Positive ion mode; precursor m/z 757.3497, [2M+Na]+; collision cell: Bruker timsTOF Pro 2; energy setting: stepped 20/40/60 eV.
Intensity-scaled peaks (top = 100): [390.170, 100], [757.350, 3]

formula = C20H22FN5O
